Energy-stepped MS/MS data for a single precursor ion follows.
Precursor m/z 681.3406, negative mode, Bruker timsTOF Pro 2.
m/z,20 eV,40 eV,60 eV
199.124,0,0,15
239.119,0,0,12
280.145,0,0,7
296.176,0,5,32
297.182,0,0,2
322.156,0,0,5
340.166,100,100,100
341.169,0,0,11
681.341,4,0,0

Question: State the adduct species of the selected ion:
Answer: [2M-H]-
Question: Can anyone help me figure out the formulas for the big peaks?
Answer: 340.166 C19H22N3O3-, 296.176 C18H22N3O-, 239.119 C15H15N2O-, 199.124 C13H15N2-
Question: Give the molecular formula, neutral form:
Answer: C19H23N3O3
Question: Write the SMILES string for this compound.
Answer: Cc1nn(-c2ccc(C(=O)NC3CC3C)cc2)c(C)c1CCC(=O)O
Question: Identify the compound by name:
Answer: 3-(3,5-dimethyl-1-{4-[(2-methylcyclopropyl)carbamoyl]phenyl}-1H-pyrazol-4-yl)propanoic acid
